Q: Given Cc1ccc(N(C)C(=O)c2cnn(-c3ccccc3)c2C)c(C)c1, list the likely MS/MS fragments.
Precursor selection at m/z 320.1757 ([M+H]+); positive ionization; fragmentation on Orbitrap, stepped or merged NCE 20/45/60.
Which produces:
mz,intensity
95.0488,2
105.0696,5
107.0852,3
116.0492,3
118.0649,12
130.0649,3
134.0962,30
157.0758,2
162.0912,18
185.0709,68
320.1755,100
